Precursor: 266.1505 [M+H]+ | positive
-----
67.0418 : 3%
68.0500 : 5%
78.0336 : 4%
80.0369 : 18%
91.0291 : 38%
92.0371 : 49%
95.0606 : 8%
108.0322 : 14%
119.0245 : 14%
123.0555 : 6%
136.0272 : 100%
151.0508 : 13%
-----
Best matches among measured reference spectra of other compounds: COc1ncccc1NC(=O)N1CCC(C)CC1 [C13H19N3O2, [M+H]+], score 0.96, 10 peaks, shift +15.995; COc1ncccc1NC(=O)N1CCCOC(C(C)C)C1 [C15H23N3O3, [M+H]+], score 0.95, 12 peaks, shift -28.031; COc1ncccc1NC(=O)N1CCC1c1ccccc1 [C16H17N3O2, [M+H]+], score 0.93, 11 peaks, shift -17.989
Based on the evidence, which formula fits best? C13H19N3O3
Fragment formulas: 151.0508 C7H7N2O2+; 136.0272 C6H4N2O2+; 119.0245 C6H3N2O+; 108.0322 C5H4N2O+; 95.0606 C5H7N2+; 92.0371 C5H4N2+; 91.0291 C5H3N2+; 80.0369 C4H4N2+
Which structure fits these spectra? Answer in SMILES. CCC1CN(C(=O)Nc2cccnc2OC)CCO1
Which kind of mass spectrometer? Bruker timsTOF Pro 2
Collision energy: 60 eV
Collision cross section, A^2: 166.3
